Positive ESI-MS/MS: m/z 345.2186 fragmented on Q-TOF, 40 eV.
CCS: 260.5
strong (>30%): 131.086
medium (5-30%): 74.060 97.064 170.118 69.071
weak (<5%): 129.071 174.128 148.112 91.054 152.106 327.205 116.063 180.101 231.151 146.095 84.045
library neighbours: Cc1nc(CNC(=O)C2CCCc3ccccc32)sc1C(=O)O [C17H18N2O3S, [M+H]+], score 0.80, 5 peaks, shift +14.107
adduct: [M+H]+
formula: C20H28N2O3
fragments: 131.086 C10H11+; 97.064 C6H9O+; 74.060 C3H8NO+
diagnostic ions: 91.054 = benzyl/tropylium
smiles: N(C(=O)C1CCCC1)C(C(=O)NCC1CCc2ccccc21)C(C)O
name: 2-(cyclopentylformamido)-N-[(2,3-dihydro-1H-inden-1-yl)methyl]-3-hydroxybutanamide
